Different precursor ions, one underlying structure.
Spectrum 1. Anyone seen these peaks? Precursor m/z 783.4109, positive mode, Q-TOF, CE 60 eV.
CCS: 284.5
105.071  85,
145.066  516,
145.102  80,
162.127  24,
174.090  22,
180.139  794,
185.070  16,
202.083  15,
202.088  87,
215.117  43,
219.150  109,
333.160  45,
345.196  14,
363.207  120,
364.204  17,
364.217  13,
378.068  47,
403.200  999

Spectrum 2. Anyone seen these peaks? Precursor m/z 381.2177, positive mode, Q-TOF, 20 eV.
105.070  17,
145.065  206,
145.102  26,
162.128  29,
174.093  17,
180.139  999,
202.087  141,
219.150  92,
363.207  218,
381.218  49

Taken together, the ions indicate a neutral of 380.2108 from 783.4109 as [2M+Na]+, 380.2104 from 381.2177 as [M+H]+.
Composition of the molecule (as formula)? C23H28N2O3. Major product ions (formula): from the [2M+Na]+ precursor, 403.200 C23H28N2NaO3+, 363.207 C23H27N2O2+, 219.150 C13H19N2O+, 180.139 C11H18NO+, 145.066 C10H9O+. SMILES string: C(O)C(CNC(=O)CNC(=O)c1ccc2c(c1)CCC2)Cc1ccc(C)cc1. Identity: 2-[(2,3-dihydro-1H-inden-5-yl)formamido]-N-{3-hydroxy-2-[(4-methylphenyl)methyl]propyl}acetamide.
